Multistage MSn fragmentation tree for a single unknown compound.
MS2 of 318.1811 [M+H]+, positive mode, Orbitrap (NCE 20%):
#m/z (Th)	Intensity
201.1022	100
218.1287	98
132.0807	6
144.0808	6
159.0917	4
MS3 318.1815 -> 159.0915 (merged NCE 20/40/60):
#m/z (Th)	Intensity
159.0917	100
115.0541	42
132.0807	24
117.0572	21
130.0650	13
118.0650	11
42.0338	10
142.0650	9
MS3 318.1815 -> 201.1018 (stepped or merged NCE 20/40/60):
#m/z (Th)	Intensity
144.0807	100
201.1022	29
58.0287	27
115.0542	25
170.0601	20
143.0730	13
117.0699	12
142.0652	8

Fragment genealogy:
C17H24N3O3+ -(C7H13NO3)-> C10H11N2+
C17H24N3O3+ -(C5H11NO2)-> C12H13N2O+
FORMULA: C17H23N3O3
NAME: Tert-butyl N-[2-(1H-indol-3-yl)-1-(methylcarbamoyl)ethyl]carbamate
SMILES: CNC(=O)C(Cc1c[nH]c2ccccc12)NC(=O)OC(C)(C)C
